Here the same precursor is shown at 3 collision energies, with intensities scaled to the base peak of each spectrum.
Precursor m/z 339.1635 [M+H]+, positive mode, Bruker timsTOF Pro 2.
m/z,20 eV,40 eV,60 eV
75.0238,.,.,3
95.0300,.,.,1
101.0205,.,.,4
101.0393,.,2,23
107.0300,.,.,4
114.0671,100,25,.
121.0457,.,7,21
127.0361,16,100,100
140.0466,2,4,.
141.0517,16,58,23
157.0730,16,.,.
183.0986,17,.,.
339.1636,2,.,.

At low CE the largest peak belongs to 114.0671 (C4H8N3O+); by high CE, 127.0361 (C7H5F2+) is largest.
Question: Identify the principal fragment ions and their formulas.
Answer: 183.0986 C11H13F2+, 157.0730 C5H9N4O2+, 127.0361 C7H5F2+, 114.0671 C4H8N3O+
Question: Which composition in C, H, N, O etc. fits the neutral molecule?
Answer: C16H20F2N4O2
Question: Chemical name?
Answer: 1-[1-(2,4-difluorophenyl)-2,2-dimethylpropyl]-3-[(5-methyl-1,2,4-oxadiazol-3-yl)methyl]urea
Question: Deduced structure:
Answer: Cc1nc(CNC(=O)NC(c2ccc(F)cc2F)C(C)(C)C)no1
